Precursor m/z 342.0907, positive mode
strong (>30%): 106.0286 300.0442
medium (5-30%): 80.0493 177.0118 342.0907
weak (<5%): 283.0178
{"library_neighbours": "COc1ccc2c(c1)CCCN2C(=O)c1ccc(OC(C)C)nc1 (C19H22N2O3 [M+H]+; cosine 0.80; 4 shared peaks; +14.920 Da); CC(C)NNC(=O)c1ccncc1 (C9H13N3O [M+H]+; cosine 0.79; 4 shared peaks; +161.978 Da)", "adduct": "[M+H]+", "neutral_mass": "341.0834", "formula": "C17H15N3O3S", "fragments": "300.0442 C14H10N3O3S+, 177.0118 C8H5N2OS+, 106.0286 C6H4NO+, 80.0493 C5H6N+", "smiles": "C(=O)(OC(C)C)c1ccc2nc(NC(=O)c3cccnc3)sc2c1", "name": "isopropyl 2-[(3-pyridinylcarbonyl)amino]-1,3-benzothiazole-6-carboxylate", "instrument": "Orbitrap ID-X", "collision_energy": "30% (normalized)"}
